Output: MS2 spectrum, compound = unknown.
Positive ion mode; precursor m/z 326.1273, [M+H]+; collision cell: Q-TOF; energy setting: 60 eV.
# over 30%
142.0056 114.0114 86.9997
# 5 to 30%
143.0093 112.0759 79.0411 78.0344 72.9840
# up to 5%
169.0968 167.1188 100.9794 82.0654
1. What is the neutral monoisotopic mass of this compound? 325.1193
2. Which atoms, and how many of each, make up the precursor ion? C15H21ClN3O3+
3. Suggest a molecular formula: C15H20ClN3O3
4. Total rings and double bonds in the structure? 7
5. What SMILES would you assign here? CC(=O)N1CCOC2CCN(C(=O)c3cc(Cl)cn3C)CC21
